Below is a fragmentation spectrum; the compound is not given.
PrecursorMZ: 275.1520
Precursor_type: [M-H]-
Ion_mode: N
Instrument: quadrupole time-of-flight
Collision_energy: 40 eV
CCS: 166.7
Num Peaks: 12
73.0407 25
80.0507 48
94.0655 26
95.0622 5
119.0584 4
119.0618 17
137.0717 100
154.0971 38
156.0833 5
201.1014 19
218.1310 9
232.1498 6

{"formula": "C14H20N4O2", "smiles": "Cc1cc(C)c(C(=O)N2CCC3C(C2)NC(=O)N3C)[nH]1", "name": "(3aR,7aS)-5-(3,5-dimethyl-1H-pyrrole-2-carbonyl)-1-methyl-octahydro-1H-imidazo[4,5-c]pyridin-2-one"}
